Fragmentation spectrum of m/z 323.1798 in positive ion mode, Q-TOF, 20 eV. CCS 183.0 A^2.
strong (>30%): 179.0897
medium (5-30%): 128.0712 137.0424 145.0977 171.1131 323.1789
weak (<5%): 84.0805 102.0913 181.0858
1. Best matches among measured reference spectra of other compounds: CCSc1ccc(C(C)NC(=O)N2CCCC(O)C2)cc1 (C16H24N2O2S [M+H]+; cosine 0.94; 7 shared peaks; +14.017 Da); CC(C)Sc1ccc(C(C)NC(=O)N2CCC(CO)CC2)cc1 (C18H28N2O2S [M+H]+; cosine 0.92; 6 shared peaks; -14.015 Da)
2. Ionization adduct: [M+H]+
3. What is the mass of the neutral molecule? 322.1715
4. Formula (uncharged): C17H26N2O2S
5. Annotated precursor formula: C17H27N2O2S+
6. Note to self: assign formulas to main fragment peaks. 179.0897 C11H15S+; 171.1131 C8H15N2O2+; 145.0977 C6H13N2O2+; 137.0424 C8H9S+; 128.0712 C6H10NO2+
7. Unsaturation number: 6
8. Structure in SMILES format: CC(C)Sc1ccc(C(C)NC(=O)N2CCCC(O)C2)cc1
9. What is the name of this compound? 3-hydroxy-N-{1-[4-(propan-2-ylsulfanyl)phenyl]ethyl}piperidine-1-carboxamide
